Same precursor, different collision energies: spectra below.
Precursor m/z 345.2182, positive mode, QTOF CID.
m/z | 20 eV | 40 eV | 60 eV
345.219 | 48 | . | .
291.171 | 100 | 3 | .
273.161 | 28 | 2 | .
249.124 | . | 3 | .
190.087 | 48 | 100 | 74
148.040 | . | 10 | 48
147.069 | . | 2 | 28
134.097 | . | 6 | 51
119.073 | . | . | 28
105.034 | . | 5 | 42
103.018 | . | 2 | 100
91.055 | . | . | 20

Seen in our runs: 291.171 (C16H23N2O3+) tops the low-energy scan, 103.018 (C7H3O+) tops the high-energy scan.
Ion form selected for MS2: [M+H]+
Main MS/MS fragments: 291.171 C16H23N2O3+, 273.161 C16H21N2O2+, 190.087 C11H12NO2+, 148.040 C8H6NO2+, 147.069 C9H9NO+, 134.097 C9H12N+, 119.073 C8H9N+, 105.034 C7H5O+
Write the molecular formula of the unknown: C20H28N2O3
Report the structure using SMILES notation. C1CN(C(=O)c2ccc(C(=O)NC(C)C)cc2)CCC1OCC1CC1
